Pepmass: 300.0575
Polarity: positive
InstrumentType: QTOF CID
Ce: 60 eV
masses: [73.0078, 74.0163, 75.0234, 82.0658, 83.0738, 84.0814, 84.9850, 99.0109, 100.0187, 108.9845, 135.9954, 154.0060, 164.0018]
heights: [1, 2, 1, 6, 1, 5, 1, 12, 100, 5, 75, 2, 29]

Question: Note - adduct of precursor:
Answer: [M+H]+
Question: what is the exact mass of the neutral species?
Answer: 299.0495
Question: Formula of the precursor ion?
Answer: C12H15ClN3O2S+
Question: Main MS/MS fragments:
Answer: 135.9954 C7H3ClN+; 100.0187 C7H2N+; 99.0109 C7HN+
Question: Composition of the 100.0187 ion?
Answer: C7H2N+
Question: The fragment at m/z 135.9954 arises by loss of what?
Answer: C5H12N2O2S
Question: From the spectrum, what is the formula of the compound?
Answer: C12H14ClN3O2S
Question: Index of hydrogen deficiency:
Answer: 7
Question: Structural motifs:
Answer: primary amine; nitrile; sulfonamide; benzene ring; pyrrolidine; aryl chloride
Question: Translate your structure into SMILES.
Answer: N#Cc1ccc(S(=O)(=O)N2CCCC2CN)cc1Cl
